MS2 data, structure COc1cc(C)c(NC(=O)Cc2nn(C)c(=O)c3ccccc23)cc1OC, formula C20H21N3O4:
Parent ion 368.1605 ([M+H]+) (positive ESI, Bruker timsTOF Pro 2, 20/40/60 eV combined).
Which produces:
173.072[100]
201.067[44]
146.061[31]
368.162[29]
155.061[18]
168.103[17]
145.053[11]
350.152[8]
116.050[6]
144.045[6]
145.077[6]
128.050[4]
118.066[4]
91.055[4]
103.055[3]
117.058[3]
CCS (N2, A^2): 191.5
